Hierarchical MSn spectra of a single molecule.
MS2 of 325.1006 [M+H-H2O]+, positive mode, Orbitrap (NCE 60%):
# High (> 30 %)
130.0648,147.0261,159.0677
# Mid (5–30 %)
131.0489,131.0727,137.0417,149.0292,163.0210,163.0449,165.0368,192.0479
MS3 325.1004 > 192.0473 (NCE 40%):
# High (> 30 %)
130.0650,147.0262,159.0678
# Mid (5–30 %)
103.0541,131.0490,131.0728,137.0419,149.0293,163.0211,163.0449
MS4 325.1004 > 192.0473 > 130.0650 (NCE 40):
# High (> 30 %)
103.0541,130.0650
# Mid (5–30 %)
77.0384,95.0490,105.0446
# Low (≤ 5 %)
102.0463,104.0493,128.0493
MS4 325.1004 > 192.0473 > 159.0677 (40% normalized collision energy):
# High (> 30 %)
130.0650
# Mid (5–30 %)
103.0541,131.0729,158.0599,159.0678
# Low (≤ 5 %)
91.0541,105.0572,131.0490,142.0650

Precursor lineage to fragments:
C18H17N2O2S+ -(C8H7NO)-> C10H10NOS+ -(CH2OS)-> C9H8N+
C18H17N2O2S+ -(C8H7NO)-> C10H10NOS+ -(HS)-> C10H9NO+
formula: C18H18N2O3S
smiles: Cc1ccccc1NC(=O)NCC(O)c1ccc(-c2ccco2)s1
